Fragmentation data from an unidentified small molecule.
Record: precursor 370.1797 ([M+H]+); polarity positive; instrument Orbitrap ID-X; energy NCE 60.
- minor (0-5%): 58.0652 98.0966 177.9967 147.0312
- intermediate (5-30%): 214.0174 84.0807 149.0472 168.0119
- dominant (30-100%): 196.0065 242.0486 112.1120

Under [M+H]+, neutral M equals 370.1797 - 1.0073 = 369.1724 Da.
Considering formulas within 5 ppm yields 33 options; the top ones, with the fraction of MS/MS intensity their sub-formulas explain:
C17H27N3O4S +0.5 ppm, 100%
C15H29F2N3OS2 +1.1 ppm, 93%
C10H27N9O2S2 -1.3 ppm, 94%
The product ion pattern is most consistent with C17H27N3O4S (mass error +0.5 ppm, RDBE 6).
Observed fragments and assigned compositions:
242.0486 C10H12NO4S+, loss of C7H16N2
214.0174 C8H8NO4S+, loss of C9H20N2
196.0065 C8H6NO3S+, loss of C9H22N2O
168.0119 C7H6NO2S+, loss of C10H22N2O2
149.0472 C8H7NO2+, loss of C9H21N2O2S
112.1120 C7H14N+, loss of C10H14N2O4S
84.0807 C5H10N+, loss of C12H18N2O4S
Suggested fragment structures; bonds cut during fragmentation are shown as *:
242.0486 *C(=O)c1cc(S(=O)(=O)CC)c(N)cc1OC
214.0174 *C(=O)c1cc(S(*)(=O)=O)c(N)cc1OC
149.0472 *C(=O)c1cc(*)c(N)cc1OC
112.1120 *CC1CCCN1CC
Which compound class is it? Benzoic acids and derivatives
Our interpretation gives amisulpride (C17H27N3O4S): S(=O)(=O)(CC)c1cc(C(=O)NCC2CCCN2CC)c(OC)cc1N
